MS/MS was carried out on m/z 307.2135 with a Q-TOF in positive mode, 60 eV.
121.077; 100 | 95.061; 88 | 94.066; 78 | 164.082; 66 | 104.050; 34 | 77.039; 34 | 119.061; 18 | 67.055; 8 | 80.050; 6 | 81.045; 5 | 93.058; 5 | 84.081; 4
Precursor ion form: [M+H]+. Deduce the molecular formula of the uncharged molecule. C16H26N4O2. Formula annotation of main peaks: 121.077 C7H9N2+, 95.061 C5H7N2+, 94.066 C6H8N+. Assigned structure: CC(C)C1CN(C(=O)NC2CCc3[nH]cnc3C2)CCCO1.
